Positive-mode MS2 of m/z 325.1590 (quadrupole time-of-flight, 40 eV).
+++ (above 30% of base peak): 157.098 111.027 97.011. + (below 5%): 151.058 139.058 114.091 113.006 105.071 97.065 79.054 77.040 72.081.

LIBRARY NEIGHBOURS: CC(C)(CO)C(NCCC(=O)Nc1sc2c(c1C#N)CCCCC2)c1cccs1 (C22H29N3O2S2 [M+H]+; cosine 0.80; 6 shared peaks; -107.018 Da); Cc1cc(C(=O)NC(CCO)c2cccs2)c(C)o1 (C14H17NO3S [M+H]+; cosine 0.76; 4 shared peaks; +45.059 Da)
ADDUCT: [M+H]+
NEUTRAL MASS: 324.1508
CANDIDATE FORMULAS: C13H25FN2O4S (-0.6 ppm), C16H24N2O3S (+3.0 ppm), C12H24N2O8 (-4.8 ppm), C8H20F4N6O3 (-4.9 ppm), C16H21FN2O4 (+9.8 ppm); 39 CHNOPSFCl formulas within 10 ppm
FORMULA: C16H24N2O3S
SMILES: CC(C)(CO)C(NC(=O)NC1CC2CCC1O2)c1cccs1
NAME: 1-[3-hydroxy-2,2-dimethyl-1-(thiophen-2-yl)propyl]-3-[(1S,2R,4R)-7-oxabicyclo[2.2.1]heptan-2-yl]urea
